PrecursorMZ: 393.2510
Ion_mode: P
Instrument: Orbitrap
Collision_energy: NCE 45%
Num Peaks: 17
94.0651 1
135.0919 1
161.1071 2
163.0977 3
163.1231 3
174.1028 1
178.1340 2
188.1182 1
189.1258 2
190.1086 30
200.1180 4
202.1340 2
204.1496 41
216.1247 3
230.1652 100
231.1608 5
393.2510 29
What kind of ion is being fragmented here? [M+H]+
What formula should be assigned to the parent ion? C21H29N8+
Identify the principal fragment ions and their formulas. 230.1652 C14H20N3+; 204.1496 C12H18N3+; 190.1086 C9H12N5+
Deduce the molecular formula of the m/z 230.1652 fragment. C14H20N3+
Product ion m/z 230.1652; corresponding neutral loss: C7H9N5
Which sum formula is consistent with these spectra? C21H28N8
Predicted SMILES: CCc1c(C)nc(C2CC2)nc1N1CCN(c2c(C)c(C)nc3ncnn23)CC1
